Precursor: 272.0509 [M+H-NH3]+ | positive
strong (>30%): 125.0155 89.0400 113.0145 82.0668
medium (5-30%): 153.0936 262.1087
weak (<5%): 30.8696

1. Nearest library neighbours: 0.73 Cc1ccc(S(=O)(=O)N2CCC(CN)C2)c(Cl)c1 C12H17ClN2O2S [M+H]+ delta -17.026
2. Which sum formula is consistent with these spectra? C12H17ClN2O2S
3. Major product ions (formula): 125.0155 C7H6Cl+, 113.0145 C6H6Cl+, 89.0400 C7H5+, 82.0668 C5H8N+
4. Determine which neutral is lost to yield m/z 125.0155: C5H9NO2S
5. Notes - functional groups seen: primary amine; sulfonamide; benzene ring; piperidine; aryl chloride
6. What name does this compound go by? 1-(4-chloro-2-methylbenzenesulfonyl)piperidin-3-amine
7. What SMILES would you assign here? Cc1cc(Cl)ccc1S(=O)(=O)N1CCCC(N)C1
8. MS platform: Bruker timsTOF Pro 2
9. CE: 40 eV
10. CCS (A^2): 152.3
